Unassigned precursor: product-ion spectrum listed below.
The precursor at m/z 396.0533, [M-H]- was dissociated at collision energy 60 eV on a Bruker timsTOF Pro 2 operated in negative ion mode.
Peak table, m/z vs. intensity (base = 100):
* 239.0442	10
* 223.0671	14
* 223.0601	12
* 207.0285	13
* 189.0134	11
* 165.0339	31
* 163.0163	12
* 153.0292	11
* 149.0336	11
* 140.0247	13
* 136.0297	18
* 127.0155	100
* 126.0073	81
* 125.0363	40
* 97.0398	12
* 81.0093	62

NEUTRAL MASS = 397.0596
PRECURSOR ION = C17H16Cl2N3O4-
FORMULA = C17H17Cl2N3O4
SMILES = C(=O)(c1[nH]c(=O)[nH]c(=O)c1OC)N1CCC(c2c(Cl)cccc2Cl)CC1
NAME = 6-[4-(2,6-dichlorophenyl)piperidine-1-carbonyl]-5-methoxy-1,2,3,4-tetrahydropyrimidine-2,4-dione
